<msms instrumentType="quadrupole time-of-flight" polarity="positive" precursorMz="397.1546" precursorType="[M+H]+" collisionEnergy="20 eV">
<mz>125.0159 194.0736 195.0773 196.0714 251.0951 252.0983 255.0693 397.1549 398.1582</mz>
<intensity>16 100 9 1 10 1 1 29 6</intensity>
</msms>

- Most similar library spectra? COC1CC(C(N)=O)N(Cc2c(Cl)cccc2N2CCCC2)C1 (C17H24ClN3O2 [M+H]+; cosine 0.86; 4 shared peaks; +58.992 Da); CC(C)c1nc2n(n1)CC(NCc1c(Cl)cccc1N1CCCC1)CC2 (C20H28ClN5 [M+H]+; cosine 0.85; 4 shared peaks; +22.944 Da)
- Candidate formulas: C14H26Cl2F4N4 (+0.7 ppm), C17H24N4O5S (+1.5 ppm), C20H21ClN6O (+2.0 ppm), C13H26F2O11 (+7.6 ppm), C13H25F4N2O5P (+9.1 ppm); 136 CHNOPSFCl formulas within 10 ppm
- MolecularFormula: C20H21ClN6O
- Write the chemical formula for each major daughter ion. 251.0951 C13H16ClN2O+, 194.0736 C11H13ClN+, 125.0159 C7H6Cl+
- What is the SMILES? O=C(NCc1nnnn1-c1ccccc1)C1CCCN1Cc1ccc(Cl)cc1
